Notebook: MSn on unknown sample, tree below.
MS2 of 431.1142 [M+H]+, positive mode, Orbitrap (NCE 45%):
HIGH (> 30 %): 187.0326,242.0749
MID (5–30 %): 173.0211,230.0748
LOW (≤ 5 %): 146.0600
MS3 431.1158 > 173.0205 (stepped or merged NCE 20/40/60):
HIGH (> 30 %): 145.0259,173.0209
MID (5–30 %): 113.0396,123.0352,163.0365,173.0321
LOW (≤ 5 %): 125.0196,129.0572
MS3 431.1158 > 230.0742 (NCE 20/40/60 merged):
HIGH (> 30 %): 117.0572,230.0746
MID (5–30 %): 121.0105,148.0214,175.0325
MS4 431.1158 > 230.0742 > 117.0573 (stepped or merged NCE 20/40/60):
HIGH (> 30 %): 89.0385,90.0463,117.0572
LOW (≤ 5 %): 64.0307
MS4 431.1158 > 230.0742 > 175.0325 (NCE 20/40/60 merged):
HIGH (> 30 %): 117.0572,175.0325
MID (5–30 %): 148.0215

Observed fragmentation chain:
C21H18F3N4OS+ -(C13H14N4S)-> C8H4F3O+
C21H18F3N4OS+ -(C9H6F3NO)-> C12H12N3S+ -(C4H5N2S)-> C8H7N+
C21H18F3N4OS+ -(C9H6F3NO)-> C12H12N3S+ -(C3H5N)-> C9H7N2S+
Question: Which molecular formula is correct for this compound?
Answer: C21H17F3N4OS
Question: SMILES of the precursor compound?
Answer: c1(-c2nc3sc(CC)nn3c2CNC(=O)c2ccc(C(F)(F)F)cc2)ccccc1
Question: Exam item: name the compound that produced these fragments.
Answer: N-({2-ETHYL-6-PHENYLIMIDAZO[2,1-B][1,3,4]THIADIAZOL-5-YL}METHYL)-4-(TRIFLUOROMETHYL)BENZAMIDE
